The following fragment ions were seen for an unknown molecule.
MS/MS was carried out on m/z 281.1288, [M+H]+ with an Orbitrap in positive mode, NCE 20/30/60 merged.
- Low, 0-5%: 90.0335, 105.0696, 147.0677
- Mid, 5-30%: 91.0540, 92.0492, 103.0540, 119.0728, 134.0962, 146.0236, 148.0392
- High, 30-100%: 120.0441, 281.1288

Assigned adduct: [M+H]+. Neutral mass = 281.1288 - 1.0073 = 280.1215 Da.
Within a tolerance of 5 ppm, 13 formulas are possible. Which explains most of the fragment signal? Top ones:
C17H16N2O2 +1.2 ppm, 100%
C7H14F2N8O2 +2.7 ppm, 68%
C14H17FN2O3 -2.8 ppm, 100%
Tie-break: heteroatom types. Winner C17H16N2O2 (+1.2 ppm, RDBE 11); runner-up C14H17FN2O3 needs more element kinds.
Interpreting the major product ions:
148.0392 C8H6NO2+, loss of C9H11N
146.0236 C8H4NO2+, loss of C9H13N
134.0962 C9H12N+, loss of C8H5NO2
120.0441 C7H6NO+, loss of C10H11NO
119.0728 C8H9N+, loss of C9H8NO2
105.0696 C8H9+, loss of C9H8N2O2
103.0540 C8H7+, loss of C9H10N2O2
92.0492 C6H6N+, loss of C11H11NO2
91.0540 C7H7+, loss of C10H10N2O2; benzyl/tropylium
Fragment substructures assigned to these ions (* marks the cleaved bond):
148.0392 *C(=O)Nc1ccccc1C(*)=O
146.0236 *C(=O)Nc1ccccc1C(*)=O
134.0962 *C(Cc1ccccc1)N(*)C
105.0696 *C(*)Cc1ccccc1
Name: cyclopeptine; Formula: C17H16N2O2; SMILES: CN1C(=O)c2ccccc2NC(=O)C1Cc1ccccc1
